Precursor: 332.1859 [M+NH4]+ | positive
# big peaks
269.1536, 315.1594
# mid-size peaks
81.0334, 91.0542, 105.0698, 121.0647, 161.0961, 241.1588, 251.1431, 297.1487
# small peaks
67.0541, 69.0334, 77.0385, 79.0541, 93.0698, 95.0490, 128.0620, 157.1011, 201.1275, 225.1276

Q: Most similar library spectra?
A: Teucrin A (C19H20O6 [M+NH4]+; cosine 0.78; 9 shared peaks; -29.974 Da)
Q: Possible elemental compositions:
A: C19H22O4 (+0.8 ppm), C12H22N6O2S (-1.3 ppm), C12H28ClN2O3P (-1.7 ppm), C9H20F2N6O4 (+2.1 ppm), C16H23FO5 (-2.8 ppm); 18 CHNOPSFCl formulas within 5 ppm
Q: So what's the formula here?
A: C19H22O4
Q: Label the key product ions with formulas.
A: 315.1594 C19H23O4+; 297.1487 C19H21O3+; 269.1536 C18H21O2+; 251.1431 C18H19O+; 241.1588 C17H21O+; 121.0647 C8H9O+; 105.0698 C8H9+; 81.0334 C5H5O+
Q: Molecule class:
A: Prenol lipids / Diterpenoids
Q: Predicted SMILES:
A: CC1=CC(=O)CC2C1CCC(C)C21COC(c2ccoc2)C1=O
Q: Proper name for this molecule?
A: cis-Dehydrocrotonin
Q: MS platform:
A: Orbitrap ID-X, MSn scans merged into one pseudo-MS2
Q: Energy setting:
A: merged NCE 15/20/40/60
